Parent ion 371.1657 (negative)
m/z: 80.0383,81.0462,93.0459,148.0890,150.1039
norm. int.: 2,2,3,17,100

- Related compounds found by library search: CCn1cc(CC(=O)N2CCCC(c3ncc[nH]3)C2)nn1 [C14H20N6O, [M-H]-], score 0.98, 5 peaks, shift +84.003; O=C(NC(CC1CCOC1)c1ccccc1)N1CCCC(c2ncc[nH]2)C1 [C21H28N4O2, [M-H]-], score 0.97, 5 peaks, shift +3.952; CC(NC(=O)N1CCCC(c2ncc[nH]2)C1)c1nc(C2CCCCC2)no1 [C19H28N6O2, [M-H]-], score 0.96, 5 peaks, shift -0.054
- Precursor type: [M-H]-
- Anyone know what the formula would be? C20H25ClN4O
- What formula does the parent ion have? C20H24ClN4O-
- In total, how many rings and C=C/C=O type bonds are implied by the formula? 10
- Assigned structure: CC1CC1C(NC(=O)N1CCCC(c2ncc[nH]2)C1)c1ccc(Cl)cc1
- Instrument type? Bruker timsTOF Pro 2
- Energy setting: 60 eV
- Collision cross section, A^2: 202.0
